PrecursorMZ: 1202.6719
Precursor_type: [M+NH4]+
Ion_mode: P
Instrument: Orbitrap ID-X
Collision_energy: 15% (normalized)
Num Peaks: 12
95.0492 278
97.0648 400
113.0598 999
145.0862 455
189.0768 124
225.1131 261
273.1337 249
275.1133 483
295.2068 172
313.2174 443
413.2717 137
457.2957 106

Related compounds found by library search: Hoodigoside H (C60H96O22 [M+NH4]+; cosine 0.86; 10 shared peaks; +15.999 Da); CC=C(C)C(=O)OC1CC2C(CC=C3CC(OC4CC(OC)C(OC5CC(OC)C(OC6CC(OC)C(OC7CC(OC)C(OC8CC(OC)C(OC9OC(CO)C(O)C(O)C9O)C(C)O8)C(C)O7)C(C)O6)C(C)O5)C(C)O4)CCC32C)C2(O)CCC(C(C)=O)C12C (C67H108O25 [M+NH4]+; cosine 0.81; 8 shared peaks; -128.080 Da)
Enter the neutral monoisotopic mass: 1184.6342
MolecularFormula: C60H96O23
Main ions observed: 313.2174 C21H29O2+, 275.1133 C12H19O7+, 113.0598 C6H9O2+, 97.0648 C6H9O+, 95.0492 C6H7O+
Assign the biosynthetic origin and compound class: Terpenoids; Steroids
What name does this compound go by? Hoodigoside G
What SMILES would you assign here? CC=C(C)C(=O)OC1CC2C(CC=C3CC(OC4CC(OC)C(OC5CC(OC)C(OC6OC(C)C(OC7CC(OC)C(OC8OC(CO)C(O)C(O)C8O)C(C)O7)C(OC)C6O)C(C)O5)C(C)O4)CCC32C)C2(O)CCC(C(C)=O)C12C
Anyone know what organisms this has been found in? Hoodia gordonii
